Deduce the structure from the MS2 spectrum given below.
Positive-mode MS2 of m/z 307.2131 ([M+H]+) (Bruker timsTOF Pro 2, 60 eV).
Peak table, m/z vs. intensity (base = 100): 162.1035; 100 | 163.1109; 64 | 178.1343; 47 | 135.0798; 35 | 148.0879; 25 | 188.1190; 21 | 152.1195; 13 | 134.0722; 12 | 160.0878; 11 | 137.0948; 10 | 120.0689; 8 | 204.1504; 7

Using [M+H]+, the arithmetic 307.2131 - 1.0073 gives 306.2058 Da for M.
Of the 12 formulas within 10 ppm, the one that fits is C16H26N4O2 (+0.8 ppm, RDBE 6).
Top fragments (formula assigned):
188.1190 C11H14N3+, loss of C5H13NO2
178.1343 C10H16N3+, loss of C6H11NO2
162.1035 C9H12N3+, loss of C7H15NO2
152.1195 C8H14N3+, loss of C8H13NO2
148.0879 C8H10N3+, loss of C8H17NO2
Identified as Cc1cc(C(C)C)nc(N2CCN(C(=O)C(C)(C)O)CC2)n1 (molecular formula C16H26N4O2).
